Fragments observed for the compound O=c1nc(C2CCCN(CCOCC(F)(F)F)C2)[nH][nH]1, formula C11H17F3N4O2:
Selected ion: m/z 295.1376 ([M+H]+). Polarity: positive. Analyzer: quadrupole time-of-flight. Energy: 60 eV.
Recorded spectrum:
ions = [(83.010,43,"C2H2F3+"),(96.081,32,"C6H10N+"),(98.035,87,"C3H4N3O+"),(112.050,55,"C4H6N3O+"),(127.037,100,"C4H6F3O+"),(136.050,24,"C6H6N3O+"),(140.081,40,"C6H10N3O+"),(170.079,37,"C6H11F3NO+")]
CCS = 161.7
